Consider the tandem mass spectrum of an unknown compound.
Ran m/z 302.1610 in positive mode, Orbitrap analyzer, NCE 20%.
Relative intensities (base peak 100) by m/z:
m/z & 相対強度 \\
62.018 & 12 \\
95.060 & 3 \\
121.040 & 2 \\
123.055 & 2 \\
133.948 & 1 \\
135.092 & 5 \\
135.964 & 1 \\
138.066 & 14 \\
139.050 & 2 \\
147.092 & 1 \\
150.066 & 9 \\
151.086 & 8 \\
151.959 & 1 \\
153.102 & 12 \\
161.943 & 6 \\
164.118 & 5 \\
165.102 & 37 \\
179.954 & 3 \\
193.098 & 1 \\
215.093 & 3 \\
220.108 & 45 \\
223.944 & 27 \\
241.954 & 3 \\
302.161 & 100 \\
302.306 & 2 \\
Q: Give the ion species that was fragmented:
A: [M+H]+
Q: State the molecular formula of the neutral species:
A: C15H19N5O2
Q: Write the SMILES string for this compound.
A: Cc1nnccc1C(=O)NCC1(c2cnn(C)c2)CCCO1
